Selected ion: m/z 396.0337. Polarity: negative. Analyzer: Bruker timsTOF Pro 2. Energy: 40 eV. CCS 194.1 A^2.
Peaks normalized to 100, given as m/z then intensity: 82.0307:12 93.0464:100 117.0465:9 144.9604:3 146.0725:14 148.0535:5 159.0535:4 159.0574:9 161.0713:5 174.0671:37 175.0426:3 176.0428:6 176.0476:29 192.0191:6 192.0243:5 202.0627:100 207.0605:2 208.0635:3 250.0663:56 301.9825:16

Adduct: [M-H]-
Formula: C17H17Cl2N3O2S
Name: 2-[(2,4-dichlorophenyl)formamido]-4-(methylsulfanyl)-N-(pyridin-3-yl)butanamide
Smiles: CSCCC(NC(=O)c1ccc(Cl)cc1Cl)C(=O)Nc1cccnc1
